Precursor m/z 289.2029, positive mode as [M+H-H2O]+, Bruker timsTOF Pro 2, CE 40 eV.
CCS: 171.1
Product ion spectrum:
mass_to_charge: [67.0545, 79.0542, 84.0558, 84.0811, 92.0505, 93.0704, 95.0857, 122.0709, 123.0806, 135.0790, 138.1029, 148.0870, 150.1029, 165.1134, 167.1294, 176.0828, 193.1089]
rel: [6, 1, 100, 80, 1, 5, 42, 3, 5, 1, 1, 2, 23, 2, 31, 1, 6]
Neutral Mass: 306.2056
Precursor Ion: C16H25N4O+
Fragments: 167.1294 C8H15N4+, 150.1029 C8H12N3+, 95.0857 C7H11+, 84.0811 C5H10N+, 84.0558 C3H6N3+
Diagnostic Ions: 84.0811 = tetrahydropyridinium (piperidine type)
Formula: C16H26N4O2
Rdbe: 6
Groups: amide, alcohol, piperidine
Name: 2-(1-hydroxycyclohexyl)-1-[2-(5-methyl-1H-1,2,4-triazol-3-yl)piperidin-1-yl]ethan-1-one
Smiles: Cc1nc(C2CCCCN2C(=O)CC2(O)CCCCC2)n[nH]1
